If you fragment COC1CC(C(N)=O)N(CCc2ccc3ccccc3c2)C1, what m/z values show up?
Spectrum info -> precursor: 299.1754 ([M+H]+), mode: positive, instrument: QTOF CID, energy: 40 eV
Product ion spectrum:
mz,intensity,formula
100.076,24,C5H10NO+
129.070,21,C10H9+
153.070,65,C12H9+
154.077,38,C12H10+
155.086,999,C12H11+
222.128,40,C16H16N+
254.154,53,C17H20NO+
CCS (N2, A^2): 169.0
